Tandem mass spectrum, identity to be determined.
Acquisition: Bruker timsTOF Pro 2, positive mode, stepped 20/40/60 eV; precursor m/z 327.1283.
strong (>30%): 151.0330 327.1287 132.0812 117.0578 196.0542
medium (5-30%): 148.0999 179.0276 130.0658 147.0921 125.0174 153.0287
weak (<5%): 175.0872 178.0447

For [M+H]+ the neutral molecule weighs 327.1283 - 1.0073 = 326.1210.
Taking C17H18N4OS from the 53 candidates at 10 ppm (+2.7 ppm error, RDBE 11).
Annotated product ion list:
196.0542 C8H10N3OS+, loss of C9H9N
179.0276 C8H7N2OS+, loss of C9H12N2
151.0330 C7H7N2S+, loss of C10H12N2O
148.0999 C9H12N2+, loss of C8H7N2OS
147.0921 C9H11N2+, loss of C8H8N2OS
132.0812 C9H10N+, loss of C8H9N3OS
130.0658 C9H8N+, loss of C8H11N3OS
125.0174 C5H5N2S+, loss of C12H14N2O
117.0578 C8H7N+, loss of C9H12N3OS
Which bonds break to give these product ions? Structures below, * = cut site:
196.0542 *NC(=O)Cc1cn2c(C)csc2n1
179.0276 *C(=O)Cc1cn2c(C)csc2n1
151.0330 *Cc1cn2c(C)csc2n1
148.0999 *NC1CCCc2cnccc21
ID: Cc1csc2nc(CC(=O)NC3CCCc4cnccc43)cn12  FORMULA: C17H18N4OS
